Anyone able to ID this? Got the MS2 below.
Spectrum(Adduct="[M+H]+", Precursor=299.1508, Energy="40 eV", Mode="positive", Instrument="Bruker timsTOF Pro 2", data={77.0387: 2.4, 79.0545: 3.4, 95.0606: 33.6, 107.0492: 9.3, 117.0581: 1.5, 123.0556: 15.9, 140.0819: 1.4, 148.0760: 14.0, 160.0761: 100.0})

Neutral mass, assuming [M+H]+: 299.1508 - 1.0073 = 298.1435 Da.
Taking C16H18N4O2 from the 28 candidates at 10 ppm (+1.8 ppm error, RDBE 10).
Product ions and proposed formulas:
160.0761 C10H10NO+, loss of C6H9N3O
148.0760 C9H10NO+, loss of C7H9N3O
123.0556 C6H7N2O+, loss of C10H12N2O
95.0606 C5H7N2+, loss of C11H12N2O2
For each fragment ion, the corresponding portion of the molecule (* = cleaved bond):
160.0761 *CCc1nc2c(C)cccc2o1
148.0760 *Cc1nc2c(C)cccc2o1
123.0556 *C(=O)Cc1cc(C)[nH]n1
95.0606 *Cc1cc(C)[nH]n1
These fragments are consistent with N-[2-(4-methyl-1,3-benzoxazol-2-yl)ethyl]-2-(5-methyl-1H-pyrazol-3-yl)acetamide, C16H18N4O2 (Cc1cc(CC(=O)NCCc2nc3c(C)cccc3o2)n[nH]1).
